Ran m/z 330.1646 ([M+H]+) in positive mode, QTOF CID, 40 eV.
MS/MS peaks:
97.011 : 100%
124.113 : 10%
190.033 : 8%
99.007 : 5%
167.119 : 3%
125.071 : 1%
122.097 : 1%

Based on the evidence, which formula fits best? C18H23N3OS. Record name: N-(1-cyclopropyl-4-methylpyrrolidin-3-yl)-1-[(thiophen-2-yl)methyl]-1H-pyrrole-2-carboxamide. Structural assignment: c1ccn(Cc2cccs2)c1C(=O)NC1CN(C2CC2)CC1C.
